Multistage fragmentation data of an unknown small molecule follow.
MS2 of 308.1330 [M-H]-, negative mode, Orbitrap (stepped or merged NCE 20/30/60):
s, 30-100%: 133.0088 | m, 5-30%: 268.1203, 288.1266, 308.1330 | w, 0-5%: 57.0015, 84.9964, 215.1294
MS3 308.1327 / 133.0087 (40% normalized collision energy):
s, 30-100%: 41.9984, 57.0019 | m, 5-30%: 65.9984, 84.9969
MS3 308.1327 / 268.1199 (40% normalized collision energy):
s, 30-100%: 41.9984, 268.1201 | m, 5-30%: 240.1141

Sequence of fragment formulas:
C14H16F2N5O-, minus F2H2 gives C14H14N5O-
Which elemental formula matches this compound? C14H17F2N5O. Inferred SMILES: Cc1cc(CNc2nnc(C(F)F)o2)cc(N2CCCC2)n1.
